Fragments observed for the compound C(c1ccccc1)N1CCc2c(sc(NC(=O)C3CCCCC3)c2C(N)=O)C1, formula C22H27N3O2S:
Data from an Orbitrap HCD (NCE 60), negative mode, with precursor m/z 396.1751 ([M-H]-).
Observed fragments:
strong (>30%): 143.0527 150.0010
medium (5-30%): 41.9980 44.9977 124.0219 125.0296 126.0916 133.0400 234.0946 243.0944 259.0899
